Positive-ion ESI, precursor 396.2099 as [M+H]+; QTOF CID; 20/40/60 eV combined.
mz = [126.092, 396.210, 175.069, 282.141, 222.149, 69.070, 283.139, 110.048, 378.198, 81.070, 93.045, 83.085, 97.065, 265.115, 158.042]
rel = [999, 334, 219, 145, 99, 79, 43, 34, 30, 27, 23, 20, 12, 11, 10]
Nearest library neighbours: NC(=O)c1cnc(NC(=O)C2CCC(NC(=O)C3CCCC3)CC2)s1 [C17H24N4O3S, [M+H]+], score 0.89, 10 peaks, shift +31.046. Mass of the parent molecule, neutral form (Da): 395.2020. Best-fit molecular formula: C20H27F2N3O3. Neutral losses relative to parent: H2O (water) to 378.198. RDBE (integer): 8. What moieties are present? amide, pyridine. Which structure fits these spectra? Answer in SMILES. N(C(=O)C1CCC(NC(=O)C2CCCC2)CC1)c1cccc(OCC(F)F)n1.
